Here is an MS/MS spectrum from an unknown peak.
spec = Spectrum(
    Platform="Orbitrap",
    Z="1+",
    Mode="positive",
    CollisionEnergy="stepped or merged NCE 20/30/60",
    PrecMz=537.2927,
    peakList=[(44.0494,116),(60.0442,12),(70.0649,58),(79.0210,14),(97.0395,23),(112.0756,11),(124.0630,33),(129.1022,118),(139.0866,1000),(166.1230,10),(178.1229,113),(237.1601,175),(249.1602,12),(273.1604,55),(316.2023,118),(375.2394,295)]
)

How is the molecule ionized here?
[M+H]+
Neutral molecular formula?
C26H40N4O8
Enter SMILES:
Cc1cc(OCCCNCCC(N)=O)ccc1Cc1c(OC2OC(CO)C(O)C(O)C2O)n[nH]c1C(C)C
